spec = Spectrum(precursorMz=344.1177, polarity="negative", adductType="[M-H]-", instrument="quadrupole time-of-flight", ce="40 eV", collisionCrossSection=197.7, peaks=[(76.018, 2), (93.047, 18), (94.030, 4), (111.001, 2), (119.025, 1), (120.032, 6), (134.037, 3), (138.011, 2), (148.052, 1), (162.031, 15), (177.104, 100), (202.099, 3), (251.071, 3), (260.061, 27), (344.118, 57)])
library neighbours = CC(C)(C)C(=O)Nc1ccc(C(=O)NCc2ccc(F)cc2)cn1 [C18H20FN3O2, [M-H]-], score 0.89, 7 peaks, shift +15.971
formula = C18H20ClN3O2
fragments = 260.061 C13H11ClN3O-; 177.104 C10H13N2O-; 162.031 C7H4N3O2-
smiles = CC(C)(C)C(=O)Nc1ccc(C(=O)NCc2ccc(Cl)cc2)cn1
name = N-[(4-chlorophenyl)methyl]-6-(2,2-dimethylpropanamido)pyridine-3-carboxamide
